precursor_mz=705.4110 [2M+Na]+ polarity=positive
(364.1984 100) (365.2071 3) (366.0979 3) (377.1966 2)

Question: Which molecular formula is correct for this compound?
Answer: C20H27N3O2
Question: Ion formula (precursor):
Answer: C40H54N6NaO4+
Question: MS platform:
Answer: Bruker timsTOF Pro 2
Question: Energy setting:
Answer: 40 eV
Question: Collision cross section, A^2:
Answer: 263.3
